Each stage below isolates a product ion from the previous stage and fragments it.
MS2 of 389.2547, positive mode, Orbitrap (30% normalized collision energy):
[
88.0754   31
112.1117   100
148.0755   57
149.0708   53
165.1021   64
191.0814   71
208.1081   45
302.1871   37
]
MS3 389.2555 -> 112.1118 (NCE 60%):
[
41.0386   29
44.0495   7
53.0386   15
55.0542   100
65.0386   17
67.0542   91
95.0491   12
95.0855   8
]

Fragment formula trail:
C21H33N4O3+ -(C14H19N3O3)-> C7H14N+
Q: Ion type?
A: [M+H]+
Q: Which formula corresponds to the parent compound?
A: C21H32N4O3
Q: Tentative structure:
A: CC(=O)Nc1cccc(CNC(=O)NCC2(N3CCOCC3)CCCCC2)c1
